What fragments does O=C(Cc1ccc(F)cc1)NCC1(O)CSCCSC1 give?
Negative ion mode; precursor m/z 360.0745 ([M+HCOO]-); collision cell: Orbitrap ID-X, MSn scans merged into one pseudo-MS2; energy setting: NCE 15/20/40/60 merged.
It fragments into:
41.9984 25
44.9977 46
58.9959 73
70.0297 5
98.0247 10
100.0226 20
109.0460 7
135.0252 3
152.0517 4
178.0368 7
190.0672 8
206.0624 9
208.0780 33
220.0781 10
236.0553 13
254.0658 40
268.0271 5
296.0586 15
314.0689 100
360.0747 4
